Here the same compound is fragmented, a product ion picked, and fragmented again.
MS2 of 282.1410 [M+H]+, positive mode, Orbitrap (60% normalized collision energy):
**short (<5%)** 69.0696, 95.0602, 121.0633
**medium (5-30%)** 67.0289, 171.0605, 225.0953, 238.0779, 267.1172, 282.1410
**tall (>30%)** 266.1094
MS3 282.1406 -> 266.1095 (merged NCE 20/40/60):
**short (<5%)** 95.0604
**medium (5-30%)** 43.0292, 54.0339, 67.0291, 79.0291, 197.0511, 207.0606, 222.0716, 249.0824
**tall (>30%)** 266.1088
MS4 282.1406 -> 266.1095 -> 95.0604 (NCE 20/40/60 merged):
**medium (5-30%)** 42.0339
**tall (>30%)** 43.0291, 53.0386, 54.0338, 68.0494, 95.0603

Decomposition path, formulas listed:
C17H17FN3+ -(CH4)-> C16H13FN3+
FORMULA: C17H16FN3
CLASS: Benzenoids > Naphthalenes
SMILES: c1cccc2c(-c3cc(C(C)C)nc(N)n3)ccc(F)c12
